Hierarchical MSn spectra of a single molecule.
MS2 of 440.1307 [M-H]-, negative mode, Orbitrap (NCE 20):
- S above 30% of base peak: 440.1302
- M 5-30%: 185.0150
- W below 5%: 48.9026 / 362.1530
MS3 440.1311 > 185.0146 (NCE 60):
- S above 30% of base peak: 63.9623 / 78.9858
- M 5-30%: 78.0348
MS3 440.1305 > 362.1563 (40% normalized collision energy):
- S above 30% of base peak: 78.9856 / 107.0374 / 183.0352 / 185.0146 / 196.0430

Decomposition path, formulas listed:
C19H26N3O5S2- -(C12H19N2O2S)-> C7H7NO3S-
C19H26N3O5S2- -(CH2O2S)-> C18H24N3O3S-
- Deduce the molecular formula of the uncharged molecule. C19H27N3O5S2
- Propose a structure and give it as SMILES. CN(CCOc1ccc(NS(C)(=O)=O)cc1)CCc1ccc(NS(C)(=O)=O)cc1
- What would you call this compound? Dofetilide
